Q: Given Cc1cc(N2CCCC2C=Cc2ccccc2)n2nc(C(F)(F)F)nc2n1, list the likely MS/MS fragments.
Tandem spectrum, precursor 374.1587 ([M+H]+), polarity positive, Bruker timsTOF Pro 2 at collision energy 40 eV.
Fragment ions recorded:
BIG PEAKS (> 30 %): m/z 91.055 [C7H7+], 115.055 [C9H7+], 129.071 [C10H9+]
MID-SIZE PEAKS (5–30 %): m/z 79.055 [C6H7+], 128.063, 142.078, 157.102 [C12H13+]
CCS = 191.6
